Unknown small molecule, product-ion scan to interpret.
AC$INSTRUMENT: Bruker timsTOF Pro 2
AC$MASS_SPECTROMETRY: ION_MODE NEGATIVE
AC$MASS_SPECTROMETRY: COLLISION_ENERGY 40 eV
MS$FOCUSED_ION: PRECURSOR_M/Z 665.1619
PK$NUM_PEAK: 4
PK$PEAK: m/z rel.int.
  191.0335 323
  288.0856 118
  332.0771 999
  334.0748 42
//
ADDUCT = [2M-H]-
PRECURSOR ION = C34H31F2N2O6S2-
FORMULA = C17H16FNO3S
RDBE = 10
GROUPS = carboxylic acid, amide, benzene ring, pyrrolidine, thiophene, aryl fluoride
SMILES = Cc1cc(C(=O)N2CCC(C(=O)O)C2)sc1-c1ccc(F)cc1
NAME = 1-[5-(4-fluorophenyl)-4-methylthiophene-2-carbonyl]pyrrolidine-3-carboxylic acid
